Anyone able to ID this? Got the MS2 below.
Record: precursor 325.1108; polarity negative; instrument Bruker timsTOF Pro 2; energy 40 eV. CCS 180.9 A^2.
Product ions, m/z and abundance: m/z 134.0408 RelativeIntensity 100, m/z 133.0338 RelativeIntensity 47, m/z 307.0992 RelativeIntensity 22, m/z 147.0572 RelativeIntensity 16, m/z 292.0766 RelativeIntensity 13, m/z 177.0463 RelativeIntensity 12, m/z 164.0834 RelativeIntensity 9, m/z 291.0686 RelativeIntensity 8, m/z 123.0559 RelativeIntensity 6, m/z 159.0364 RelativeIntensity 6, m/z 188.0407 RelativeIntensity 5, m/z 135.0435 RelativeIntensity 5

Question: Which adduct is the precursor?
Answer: [M-H]-
Question: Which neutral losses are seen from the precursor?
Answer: H2O (water) to 307.0992
Question: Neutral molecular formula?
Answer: C17H15FN4O2
Question: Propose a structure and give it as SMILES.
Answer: Cn1cnc2c(c1=O)CCN(C(=O)c1cc3cc(F)ccc3[nH]1)C2
